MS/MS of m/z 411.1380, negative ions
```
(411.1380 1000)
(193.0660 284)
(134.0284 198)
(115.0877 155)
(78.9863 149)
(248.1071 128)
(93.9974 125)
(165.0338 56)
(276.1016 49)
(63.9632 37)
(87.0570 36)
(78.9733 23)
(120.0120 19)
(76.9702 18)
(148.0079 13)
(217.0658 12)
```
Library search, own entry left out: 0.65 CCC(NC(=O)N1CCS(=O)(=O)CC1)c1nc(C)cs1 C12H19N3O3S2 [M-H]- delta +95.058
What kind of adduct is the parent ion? [M-H]-
Based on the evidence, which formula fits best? C14H28N4O6S2
Single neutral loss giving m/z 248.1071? C5H9NO3S
What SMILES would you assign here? CC(NS(C)(=O)=O)C(=O)NC1CC(N(C)C(=O)C(C)(C)NS(C)(=O)=O)C1
Instrument: Bruker timsTOF Pro 2
CE: stepped 20/40/60 eV
Collision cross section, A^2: 185.7
